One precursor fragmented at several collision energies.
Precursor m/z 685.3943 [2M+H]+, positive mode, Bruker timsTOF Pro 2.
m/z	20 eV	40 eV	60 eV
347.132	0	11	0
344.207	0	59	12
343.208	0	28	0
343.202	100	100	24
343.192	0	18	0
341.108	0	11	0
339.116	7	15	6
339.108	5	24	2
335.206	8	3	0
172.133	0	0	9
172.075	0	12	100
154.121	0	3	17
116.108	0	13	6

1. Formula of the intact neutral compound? C20H26N2O3
2. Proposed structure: C12(CCOCC1)CN(C(=O)c1cc3c(C)c(C)ccc3[nH]1)CC(C)O2
